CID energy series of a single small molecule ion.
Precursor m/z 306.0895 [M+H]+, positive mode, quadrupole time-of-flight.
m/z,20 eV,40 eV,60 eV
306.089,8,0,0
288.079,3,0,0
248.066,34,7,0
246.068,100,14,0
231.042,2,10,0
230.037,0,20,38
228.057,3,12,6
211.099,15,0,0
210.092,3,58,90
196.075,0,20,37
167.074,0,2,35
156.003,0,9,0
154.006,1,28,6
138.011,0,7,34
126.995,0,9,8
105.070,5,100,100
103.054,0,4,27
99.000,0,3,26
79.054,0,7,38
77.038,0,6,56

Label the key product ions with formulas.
246.068 C14H13ClNO+; 230.037 C13H9ClNO+; 228.057 C14H11ClN+; 211.099 C14H13NO+; 210.092 C14H12NO+; 167.074 C12H9N+; 154.006 C7H5ClNO+; 138.011 C7H5ClN+
Formula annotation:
C16H16ClNO3
Output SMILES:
COCC(=O)Nc1cc(Cl)ccc1Oc1cccc(C)c1
